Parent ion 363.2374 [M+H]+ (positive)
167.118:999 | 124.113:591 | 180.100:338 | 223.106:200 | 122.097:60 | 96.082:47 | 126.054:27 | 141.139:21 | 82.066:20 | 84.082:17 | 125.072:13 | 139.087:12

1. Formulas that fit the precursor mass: C19H33ClF2N2 (+0.2 ppm), C17H29F3N4O (+2.1 ppm), C22H34O2S (+6.0 ppm); 23 CHNOPSFCl formulas within 10 ppm
2. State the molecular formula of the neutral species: C17H29F3N4O
3. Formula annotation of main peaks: 223.106 C9H14F3N2O+; 180.100 C8H13F3N+; 167.118 C9H15N2O+; 124.113 C8H14N+; 96.082 C6H10N+
4. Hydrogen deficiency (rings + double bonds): 4
5. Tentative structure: O=C(NCC1CCN(CC(F)(F)F)CC1)NC1CCN(C2CC2)CC1
6. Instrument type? Bruker timsTOF Pro 2
7. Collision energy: 40 eV
8. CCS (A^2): 187.7
